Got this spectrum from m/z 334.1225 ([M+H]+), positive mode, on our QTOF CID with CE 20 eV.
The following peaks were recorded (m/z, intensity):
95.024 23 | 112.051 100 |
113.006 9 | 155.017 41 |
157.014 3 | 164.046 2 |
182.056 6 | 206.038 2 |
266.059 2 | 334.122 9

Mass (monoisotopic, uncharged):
333.1147
Which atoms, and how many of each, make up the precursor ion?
C16H20N3O3S+
Determine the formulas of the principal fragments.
155.017 C7H7O2S+; 112.051 C4H6N3O+; 95.024 C4H3N2O+
Which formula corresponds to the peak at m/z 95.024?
C4H3N2O+
The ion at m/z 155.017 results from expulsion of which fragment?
C9H13N3O
Which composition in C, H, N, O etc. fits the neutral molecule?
C16H19N3O3S
Double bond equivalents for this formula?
9
Annotated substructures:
carboxylic acid, amide, thiophene, pyrazole
Write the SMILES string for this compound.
O=C(O)CC(NC(=O)c1ccnn1C1CCCC1)c1cccs1
